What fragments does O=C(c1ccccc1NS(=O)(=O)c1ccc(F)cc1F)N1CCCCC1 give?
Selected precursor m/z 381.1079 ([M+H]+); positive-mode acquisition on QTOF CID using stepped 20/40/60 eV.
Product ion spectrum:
231.0497/1.00, 381.1083/0.99 C18H19F2N2O3S+, 86.0966/0.79 C5H12N+, 296.0191/0.63 C13H8F2NO3S+, 232.0564/0.58, 84.0810/0.36 C5H10N+, 203.0549/0.30, 119.0371/0.28 C7H5NO+, 203.1189/0.17, 92.0260/0.14, 120.0444/0.11 C7H6NO+, 204.1252/0.11 C12H16N2O+, 184.0561/0.07, 298.0168/0.05, 144.9924/0.04, 202.0474/0.04
